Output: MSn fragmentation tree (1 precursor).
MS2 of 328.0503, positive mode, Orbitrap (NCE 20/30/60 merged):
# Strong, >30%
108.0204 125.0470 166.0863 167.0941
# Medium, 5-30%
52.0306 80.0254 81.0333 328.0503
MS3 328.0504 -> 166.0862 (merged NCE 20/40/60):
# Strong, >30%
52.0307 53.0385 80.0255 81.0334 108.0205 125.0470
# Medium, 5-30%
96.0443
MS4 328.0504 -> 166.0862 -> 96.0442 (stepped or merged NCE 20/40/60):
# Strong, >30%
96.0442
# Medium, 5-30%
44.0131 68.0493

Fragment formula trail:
C15H16Cl2NO3+ -(C6H4Cl2O)-> C9H12NO2+ -(C4H6O)-> C5H6NO+
{"adduct": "[M+H]+", "formula": "C15H15Cl2NO3", "smiles": "CC(C)NC(=O)c1ccc(COc2cc(Cl)ccc2Cl)o1"}
